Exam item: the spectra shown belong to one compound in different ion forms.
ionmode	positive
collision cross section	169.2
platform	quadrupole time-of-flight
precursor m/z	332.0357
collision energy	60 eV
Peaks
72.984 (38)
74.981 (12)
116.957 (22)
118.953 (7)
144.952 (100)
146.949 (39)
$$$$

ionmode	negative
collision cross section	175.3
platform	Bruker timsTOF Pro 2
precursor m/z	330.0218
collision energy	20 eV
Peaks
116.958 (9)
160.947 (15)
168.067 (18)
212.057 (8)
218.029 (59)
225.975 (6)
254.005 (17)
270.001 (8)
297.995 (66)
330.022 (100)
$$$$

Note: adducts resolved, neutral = 331.0284 from 332.0357 as [M+H]+, 331.0291 from 330.0218 as [M-H]-.
formula: C13H14ClNO5S
fragments: from the [M+H]+ precursor, 144.952 C5H2ClOS+; 116.957 C4H2ClS+
smiles: COC(=O)C(NC(=O)c1ccc(Cl)s1)C1CC(C(=O)O)C1
